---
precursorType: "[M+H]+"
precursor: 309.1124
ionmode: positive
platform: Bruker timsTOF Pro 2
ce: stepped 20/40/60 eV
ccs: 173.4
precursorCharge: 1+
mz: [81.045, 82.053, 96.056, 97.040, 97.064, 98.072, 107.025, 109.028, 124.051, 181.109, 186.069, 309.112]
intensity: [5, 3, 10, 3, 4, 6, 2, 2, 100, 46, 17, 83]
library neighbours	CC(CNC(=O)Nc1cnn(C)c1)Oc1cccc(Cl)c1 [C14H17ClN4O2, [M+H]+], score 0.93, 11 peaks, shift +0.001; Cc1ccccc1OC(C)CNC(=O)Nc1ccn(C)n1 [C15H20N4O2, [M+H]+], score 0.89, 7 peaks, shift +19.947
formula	C14H17ClN4O2
smiles	CC(CNC(=O)Nc1cnn(C)c1)Oc1ccccc1Cl
